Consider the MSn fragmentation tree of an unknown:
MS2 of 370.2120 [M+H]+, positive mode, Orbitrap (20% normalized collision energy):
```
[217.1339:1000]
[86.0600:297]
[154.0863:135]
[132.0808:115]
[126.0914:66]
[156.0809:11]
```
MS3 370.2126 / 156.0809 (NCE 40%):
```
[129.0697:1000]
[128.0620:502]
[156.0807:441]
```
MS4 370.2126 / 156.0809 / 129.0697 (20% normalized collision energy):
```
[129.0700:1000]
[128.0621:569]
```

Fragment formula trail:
C21H28N3O3+, minus C10H18N2O3 gives C11H10N+, minus CHN gives C10H9+
What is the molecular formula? C21H27N3O3
Suggested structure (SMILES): CC(NC(=O)C1CCC1)C(=O)N1CCOCC1Cc1c[nH]c2ccccc12
